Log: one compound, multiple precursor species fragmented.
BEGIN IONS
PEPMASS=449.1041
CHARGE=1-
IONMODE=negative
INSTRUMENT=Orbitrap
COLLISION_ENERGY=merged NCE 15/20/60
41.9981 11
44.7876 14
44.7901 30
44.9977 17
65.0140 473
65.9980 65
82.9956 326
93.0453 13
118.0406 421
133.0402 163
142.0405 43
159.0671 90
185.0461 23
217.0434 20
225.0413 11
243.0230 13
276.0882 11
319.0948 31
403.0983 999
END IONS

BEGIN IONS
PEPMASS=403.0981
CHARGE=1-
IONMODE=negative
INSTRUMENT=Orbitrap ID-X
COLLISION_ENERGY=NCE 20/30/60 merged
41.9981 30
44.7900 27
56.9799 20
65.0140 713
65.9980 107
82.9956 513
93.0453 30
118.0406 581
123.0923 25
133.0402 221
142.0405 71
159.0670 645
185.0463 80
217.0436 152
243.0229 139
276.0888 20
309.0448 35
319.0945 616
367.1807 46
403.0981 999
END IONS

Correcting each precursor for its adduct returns 404.1059 from 449.1041 as [M+HCOO]-; 404.1054 from 403.0981 as [M-H]-.
Chemical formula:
C20H16N6O2S
Determine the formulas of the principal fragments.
from the [M+HCOO]- precursor, 403.0983 C20H15N6O2S-; 319.0948 C16H11N6O2-; 133.0402 C7H5N2O-; 82.9956 C4H3S-; 65.0140 C3HN2-
Canonical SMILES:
Nc1c(C(=O)Nc2cccc(NC(=O)c3cccs3)c2)cnn1-c1ccccn1
